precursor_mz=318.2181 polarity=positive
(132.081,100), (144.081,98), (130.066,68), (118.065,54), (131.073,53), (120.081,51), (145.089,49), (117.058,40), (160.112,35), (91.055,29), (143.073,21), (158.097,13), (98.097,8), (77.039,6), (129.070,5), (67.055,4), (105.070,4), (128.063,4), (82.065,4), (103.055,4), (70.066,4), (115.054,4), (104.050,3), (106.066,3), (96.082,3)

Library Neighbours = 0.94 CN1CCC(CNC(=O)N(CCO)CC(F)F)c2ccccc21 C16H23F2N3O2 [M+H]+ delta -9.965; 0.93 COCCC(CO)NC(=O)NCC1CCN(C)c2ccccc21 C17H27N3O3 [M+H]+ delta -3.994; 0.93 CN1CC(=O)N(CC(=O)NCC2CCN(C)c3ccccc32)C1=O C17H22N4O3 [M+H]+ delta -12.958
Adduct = [M+H]+
Formula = C18H27N3O2
Diagnostic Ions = 91.055 = benzyl/tropylium
Rdbe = 7
Smiles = CN(CC1(CO)CC1)C(=O)NCC1CCN(C)c2ccccc21
Instrument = Bruker timsTOF Pro 2
Collision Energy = 60 eV
Ccs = 173.0
